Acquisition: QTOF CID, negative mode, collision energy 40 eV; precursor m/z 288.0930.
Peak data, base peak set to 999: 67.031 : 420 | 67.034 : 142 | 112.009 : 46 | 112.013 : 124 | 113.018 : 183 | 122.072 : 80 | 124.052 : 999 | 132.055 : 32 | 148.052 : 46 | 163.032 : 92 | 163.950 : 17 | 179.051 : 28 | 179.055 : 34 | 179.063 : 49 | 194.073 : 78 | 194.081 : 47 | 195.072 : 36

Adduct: [M-H]-
Formula: C13H15N5OS
Fragments: 163.032 C8H7N2S-, 124.052 C5H6N3O-, 122.072 C6H8N3-, 67.031 C3H3N2-
Groups: amide, imidazole, pyrazole, thiazole
Smiles: c1(CN(C)C(=O)c2cc[nH]n2)c(C)nc2sc(C)cn12
Name: N-({2,6-dimethylimidazo[2,1-b][1,3]thiazol-5-yl}methyl)-N-methyl-1H-pyrazole-3-carboxamide
